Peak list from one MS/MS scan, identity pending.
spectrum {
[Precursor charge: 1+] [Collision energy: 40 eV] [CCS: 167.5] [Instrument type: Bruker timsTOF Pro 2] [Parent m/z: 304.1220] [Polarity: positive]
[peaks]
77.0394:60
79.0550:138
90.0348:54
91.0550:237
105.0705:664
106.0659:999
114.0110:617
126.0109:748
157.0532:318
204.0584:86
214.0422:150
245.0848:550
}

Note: [M+H]+ assumed; M = 304.1220 - 1.0073 = 303.1147 Da.
Formula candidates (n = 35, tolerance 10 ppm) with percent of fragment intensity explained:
C16H18ClN3O +2.9 ppm, 100%
C15H18N3O2P +3.5 ppm, 100%
C14H14FN5O2 +5.2 ppm, 100%
C9H15ClFN9 +8.0 ppm, 100%
C17H13N5O +9.0 ppm, 100%
Peak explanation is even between C16H18ClN3O and C17H13N5O. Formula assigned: C16H18ClN3O (+2.9 ppm, RDBE 9).
Consistent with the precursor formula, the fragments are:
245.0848 C14H14ClN2+, loss of C2H5NO
126.0109 C6H5ClN+, loss of C10H14N2O
114.0110 C5H5ClN+, loss of C11H14N2O
106.0659 C7H8N+, loss of C9H11ClN2O
105.0705 C8H9+, loss of C8H10ClN3O
Structural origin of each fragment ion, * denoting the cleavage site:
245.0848 *C(c1ccccc1)N(C)Cc1ncccc1Cl
126.0109 *Cc1ncccc1Cl
114.0110 *c1ncccc1Cl
105.0705 *CC(*)c1ccccc1
The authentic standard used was 3-{[(3-chloropyridin-2-yl)methyl](methyl)amino}-3-phenylpropanamide, C16H18ClN3O, SMILES CN(Cc1ncccc1Cl)C(CC(N)=O)c1ccccc1.
